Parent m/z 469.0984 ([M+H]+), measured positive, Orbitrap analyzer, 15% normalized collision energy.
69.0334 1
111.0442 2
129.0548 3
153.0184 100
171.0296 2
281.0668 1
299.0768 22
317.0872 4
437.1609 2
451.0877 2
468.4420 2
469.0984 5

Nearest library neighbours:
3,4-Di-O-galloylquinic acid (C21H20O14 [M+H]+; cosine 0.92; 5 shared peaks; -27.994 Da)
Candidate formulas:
C14H25Cl2F2N4O5P (+0.8 ppm), C20H20O13 (+1.6 ppm), C14H13F5N8O5 (-3.8 ppm), C25H16N4O4S (+4.1 ppm), C16H25ClF4N2O3S2 (-4.3 ppm); 217 CHNOPSFCl formulas within 5 ppm
Based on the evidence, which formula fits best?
C20H20O13
Annotate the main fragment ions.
317.0872 C13H17O9+; 299.0768 C13H15O8+; 153.0184 C7H5O4+
NPClassifier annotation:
Shikimates and Phenylpropanoids / Phenolic acids (C6-C1)
Canonical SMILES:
O=C(OCC1OCC(OC(=O)c2cc(O)c(O)c(O)c2)C(O)C1O)c1cc(O)c(O)c(O)c1
Record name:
Ginnalin a
Reported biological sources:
Acer rubrum, Acer tataricum, Acer pycnanthum
